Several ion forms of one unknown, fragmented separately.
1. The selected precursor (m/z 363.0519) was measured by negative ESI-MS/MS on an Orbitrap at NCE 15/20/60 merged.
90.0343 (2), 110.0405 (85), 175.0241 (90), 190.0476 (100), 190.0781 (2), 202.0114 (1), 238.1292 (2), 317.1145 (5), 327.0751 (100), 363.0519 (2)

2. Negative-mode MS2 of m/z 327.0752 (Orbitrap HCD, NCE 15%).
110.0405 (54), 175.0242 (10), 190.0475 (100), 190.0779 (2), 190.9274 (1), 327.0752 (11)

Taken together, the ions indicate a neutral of 328.0825 from 363.0519 as [M+Cl]-; 328.0825 from 327.0752 as [M-H]-.
Composition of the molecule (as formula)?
C15H12F4N2O2
Write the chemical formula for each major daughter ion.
from the [M-H]- precursor, 110.0405 C6H5FN-
Elucidated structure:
COc1ccc(C(F)(F)F)cc1NC(=O)Nc1ccccc1F
